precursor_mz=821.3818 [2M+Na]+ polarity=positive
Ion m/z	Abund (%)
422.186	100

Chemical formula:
C22H26FN3O3
Molecular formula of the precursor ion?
C44H52F2N6NaO6+
Which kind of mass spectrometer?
Bruker timsTOF Pro 2
CE:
20/40/60 eV combined
Collision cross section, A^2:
290.0
